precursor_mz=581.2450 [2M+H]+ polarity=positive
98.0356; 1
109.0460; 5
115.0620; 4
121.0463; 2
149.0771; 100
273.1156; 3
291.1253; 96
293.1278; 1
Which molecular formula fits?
C14H15FN4O2
Write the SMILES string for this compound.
O=C(NCc1n[nH]c(=O)[nH]1)C1(c2cccc(F)c2)CCC1
Instrument:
Bruker timsTOF Pro 2
Collision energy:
20/40/60 eV combined
Collision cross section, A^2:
236.0
